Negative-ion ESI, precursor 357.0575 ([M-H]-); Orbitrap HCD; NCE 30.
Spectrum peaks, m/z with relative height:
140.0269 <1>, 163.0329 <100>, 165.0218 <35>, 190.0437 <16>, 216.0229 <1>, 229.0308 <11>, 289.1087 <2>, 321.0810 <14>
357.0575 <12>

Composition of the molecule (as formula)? C17H15ClN4OS
Label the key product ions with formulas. 321.0810 C17H13N4OS-; 190.0437 C9H8N3S-
Name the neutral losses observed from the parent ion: ClH (hydrogen chloride) to 321.0810
Annotated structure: n1ccc(C)cc1Nc1ncc(C(=O)Nc2c(C)cccc2Cl)s1
